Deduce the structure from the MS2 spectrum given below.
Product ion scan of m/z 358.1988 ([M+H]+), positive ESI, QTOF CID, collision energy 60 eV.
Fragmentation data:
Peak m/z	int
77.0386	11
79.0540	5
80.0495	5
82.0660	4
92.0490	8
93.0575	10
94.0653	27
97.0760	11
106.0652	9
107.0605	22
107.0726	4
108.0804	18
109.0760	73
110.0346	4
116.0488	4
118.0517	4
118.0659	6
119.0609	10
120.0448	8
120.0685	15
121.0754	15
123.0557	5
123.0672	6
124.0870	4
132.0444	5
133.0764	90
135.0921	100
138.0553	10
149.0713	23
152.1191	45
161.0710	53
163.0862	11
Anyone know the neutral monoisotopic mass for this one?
357.1913
Elemental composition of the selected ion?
C17H24N7O2+
What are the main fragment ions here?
135.0921 C8H11N2+, 133.0764 C8H9N2+, 109.0760 C6H9N2+
What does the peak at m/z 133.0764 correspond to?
C8H9N2+
Anyone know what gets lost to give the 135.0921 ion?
C9H13N5O2
Give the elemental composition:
C17H23N7O2
Ring/double-bond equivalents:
10
Which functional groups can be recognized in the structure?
amide; lactam; pyrazole
Output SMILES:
C1(c2cnn(C)c2C)C(C(=O)N2CCn3ncnc3C2)CC(=O)N1CC
